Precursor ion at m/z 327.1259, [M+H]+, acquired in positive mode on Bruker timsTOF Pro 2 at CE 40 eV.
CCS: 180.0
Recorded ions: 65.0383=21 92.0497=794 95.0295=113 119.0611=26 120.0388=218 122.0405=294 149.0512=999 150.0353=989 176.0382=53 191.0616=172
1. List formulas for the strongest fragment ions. 150.0353 C8H5FNO+; 149.0512 C8H6FN2+; 92.0497 C6H6N+
2. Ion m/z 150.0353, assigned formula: C8H5FNO+
3. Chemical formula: C17H15FN4O2
4. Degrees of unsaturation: 12
5. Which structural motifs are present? amide; benzene ring; pyridine; aryl fluoride
6. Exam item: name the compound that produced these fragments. N-[(2-fluorophenyl)(5-methyl-1,2,4-oxadiazol-3-yl)methyl]-6-methylpyridine-2-carboxamide
7. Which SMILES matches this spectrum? Cc1cccc(C(=O)NC(c2noc(C)n2)c2ccccc2F)n1
